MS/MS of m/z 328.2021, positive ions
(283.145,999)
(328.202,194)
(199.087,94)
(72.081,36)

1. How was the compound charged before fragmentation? [M+H]+
2. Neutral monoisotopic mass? 327.1947
3. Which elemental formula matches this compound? C19H25N3O2
4. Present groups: amide, tertiary amine, benzene ring, pyridine
5. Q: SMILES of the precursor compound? CN(C)CCN(C(=O)c1ccc2ccccc2n1)C1CCOCC1
6. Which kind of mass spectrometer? Orbitrap ID-X
7. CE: NCE 20
